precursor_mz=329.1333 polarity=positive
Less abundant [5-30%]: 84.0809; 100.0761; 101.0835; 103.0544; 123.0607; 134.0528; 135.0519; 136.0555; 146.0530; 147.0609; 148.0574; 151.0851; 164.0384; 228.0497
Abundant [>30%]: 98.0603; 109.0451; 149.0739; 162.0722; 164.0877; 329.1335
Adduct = [M+H]+
Candidate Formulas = C15H21FN2O3S (+1.0 ppm), C16H22FO4P (+6.2 ppm), C15H16N6O3 (-7.2 ppm); 58 CHNOPSFCl formulas within 10 ppm
Formula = C15H21FN2O3S
Diagnostic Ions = 109.0451 = fluorobenzyl
Smiles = CC1CN(S(=O)(=O)N2CCc3ccc(F)cc3C2C)CCO1
Instrument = Bruker timsTOF Pro 2
Collision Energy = stepped 20/40/60 eV
Ccs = 167.0
